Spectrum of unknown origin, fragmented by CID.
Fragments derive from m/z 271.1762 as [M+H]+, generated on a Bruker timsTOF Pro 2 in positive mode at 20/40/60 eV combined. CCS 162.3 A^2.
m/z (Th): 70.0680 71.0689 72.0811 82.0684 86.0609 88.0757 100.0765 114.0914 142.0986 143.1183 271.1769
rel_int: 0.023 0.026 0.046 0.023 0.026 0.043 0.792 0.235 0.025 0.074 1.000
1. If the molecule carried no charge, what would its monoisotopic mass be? 270.1692
2. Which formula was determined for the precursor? C12H23N4O3+
3. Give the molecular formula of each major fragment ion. 143.1183 C7H15N2O+, 114.0914 C6H12NO+, 100.0765 C5H10NO+, 88.0757 C4H10NO+, 72.0811 C4H10N+
4. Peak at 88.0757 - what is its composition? C4H10NO+
5. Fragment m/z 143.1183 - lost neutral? C5H8N2O2
6. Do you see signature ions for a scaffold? 100.0765 = methylene-morpholinium
7. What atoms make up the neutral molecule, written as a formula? C12H22N4O3
8. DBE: 4
9. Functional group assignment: amide; lactam; secondary amine; tertiary amine; piperazine; morpholine
10. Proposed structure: CN1CCOC(CNCC(=O)N2CCNC(=O)C2)C1
